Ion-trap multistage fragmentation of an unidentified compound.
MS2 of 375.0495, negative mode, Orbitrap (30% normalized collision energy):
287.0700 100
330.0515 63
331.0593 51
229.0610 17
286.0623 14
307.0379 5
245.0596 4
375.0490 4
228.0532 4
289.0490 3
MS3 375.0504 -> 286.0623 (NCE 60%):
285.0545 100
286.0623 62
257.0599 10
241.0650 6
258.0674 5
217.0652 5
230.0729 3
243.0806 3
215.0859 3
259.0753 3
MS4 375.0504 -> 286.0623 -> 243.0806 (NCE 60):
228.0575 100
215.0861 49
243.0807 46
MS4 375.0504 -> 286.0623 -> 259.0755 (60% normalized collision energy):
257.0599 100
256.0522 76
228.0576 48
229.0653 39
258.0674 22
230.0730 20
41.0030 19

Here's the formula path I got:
C21H11O7- -(C2HO4)-> C19H10O3-
1. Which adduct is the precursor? [M-H]-
2. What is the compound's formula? C21H12O7
3. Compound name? 5-Carboxyfluorescein
4. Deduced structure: O=C(O)c1ccc2c(c1)C(=O)OC21c2ccc(O)cc2Oc2cc(O)ccc21
